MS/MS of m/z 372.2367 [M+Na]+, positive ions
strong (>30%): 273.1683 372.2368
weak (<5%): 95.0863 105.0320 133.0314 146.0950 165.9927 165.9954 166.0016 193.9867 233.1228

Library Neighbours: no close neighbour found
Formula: C18H31N5O2
Precursor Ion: C18H31N5NaO2+
Smiles: c1(CNC(=O)C2CCCN(C(=O)NCC(C)C)C2)ccn(C(C)C)n1
Instrument: Bruker timsTOF Pro 2
Collision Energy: 40 eV
Ccs: 187.1
